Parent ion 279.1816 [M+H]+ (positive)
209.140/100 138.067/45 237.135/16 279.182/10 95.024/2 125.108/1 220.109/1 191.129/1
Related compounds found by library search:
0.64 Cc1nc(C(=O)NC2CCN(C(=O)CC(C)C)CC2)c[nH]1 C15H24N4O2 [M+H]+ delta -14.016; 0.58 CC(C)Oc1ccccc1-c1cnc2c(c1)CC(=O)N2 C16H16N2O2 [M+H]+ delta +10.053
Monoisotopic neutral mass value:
278.1743
Candidate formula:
C14H22N4O2
Best-matching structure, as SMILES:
C(C)(C)n1nccc1C(=O)N1CCNC(=O)C1CCC
Instrument:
Bruker timsTOF Pro 2
Which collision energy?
20 eV
Collision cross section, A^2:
165.9
